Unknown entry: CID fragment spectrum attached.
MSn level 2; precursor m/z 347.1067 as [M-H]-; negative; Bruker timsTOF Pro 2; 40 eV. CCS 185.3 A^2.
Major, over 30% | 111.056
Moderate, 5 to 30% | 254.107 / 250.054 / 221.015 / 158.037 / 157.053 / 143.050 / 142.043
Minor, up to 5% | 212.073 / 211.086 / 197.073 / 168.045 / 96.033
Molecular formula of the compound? C17H20N2O4S. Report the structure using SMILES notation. CCOc1ccc(S(=O)(=O)NC2CC(=O)N(C)C2)c2ccccc12.
